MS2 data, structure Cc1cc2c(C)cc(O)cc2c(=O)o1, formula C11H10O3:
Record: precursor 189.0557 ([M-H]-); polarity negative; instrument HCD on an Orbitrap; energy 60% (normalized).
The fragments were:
msms = [
    (41.003, 41),
    (63.024, 24),
    (65.003, 11),
    (81.034, 54),
    (91.055, 10),
    (105.034, 71),
    (118.042, 28),
    (119.050, 13),
    (133.066, 37),
    (145.029, 22),
    (146.037, 100),
    (147.045, 26),
    (159.045, 49),
    (161.061, 9),
    (174.032, 15),
    (189.055, 46)
]
